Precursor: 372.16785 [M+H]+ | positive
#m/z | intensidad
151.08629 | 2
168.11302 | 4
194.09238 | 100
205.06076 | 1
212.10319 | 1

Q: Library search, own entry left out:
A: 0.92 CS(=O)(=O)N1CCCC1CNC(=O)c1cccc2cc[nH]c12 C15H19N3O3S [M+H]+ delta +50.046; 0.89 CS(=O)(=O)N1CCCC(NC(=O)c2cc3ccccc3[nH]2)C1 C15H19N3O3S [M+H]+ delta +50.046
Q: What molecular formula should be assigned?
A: C18H21N5O4
Q: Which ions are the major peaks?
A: 194.09238 C9H12N3O2+, 168.11302 C8H14N3O+
Q: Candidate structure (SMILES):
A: Cc1noc(C2CCN(C(=O)Nc3ccc4c(c3)NC(=O)C(C)O4)CC2)n1
Q: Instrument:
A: Orbitrap ID-X
Q: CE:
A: NCE 20%
